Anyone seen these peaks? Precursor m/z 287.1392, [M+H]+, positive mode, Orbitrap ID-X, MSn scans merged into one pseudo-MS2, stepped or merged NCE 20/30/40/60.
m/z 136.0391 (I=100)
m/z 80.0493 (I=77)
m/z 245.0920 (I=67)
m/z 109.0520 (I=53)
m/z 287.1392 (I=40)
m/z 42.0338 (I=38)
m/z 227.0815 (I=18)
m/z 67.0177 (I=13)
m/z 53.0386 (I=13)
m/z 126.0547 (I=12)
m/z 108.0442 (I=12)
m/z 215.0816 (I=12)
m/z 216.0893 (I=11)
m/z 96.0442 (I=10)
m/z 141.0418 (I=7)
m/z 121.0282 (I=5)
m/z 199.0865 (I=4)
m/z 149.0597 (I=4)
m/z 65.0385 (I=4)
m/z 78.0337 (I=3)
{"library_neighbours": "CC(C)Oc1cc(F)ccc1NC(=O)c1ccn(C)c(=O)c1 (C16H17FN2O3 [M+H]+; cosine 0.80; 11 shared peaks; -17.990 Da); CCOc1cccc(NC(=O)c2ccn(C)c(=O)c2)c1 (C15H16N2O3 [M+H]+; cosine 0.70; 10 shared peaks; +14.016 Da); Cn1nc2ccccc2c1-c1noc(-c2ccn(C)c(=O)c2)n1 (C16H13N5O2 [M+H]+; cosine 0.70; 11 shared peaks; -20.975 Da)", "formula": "C16H18N2O3", "smiles": "CC(C)Oc1ccccc1NC(=O)c1ccn(C)c(=O)c1"}
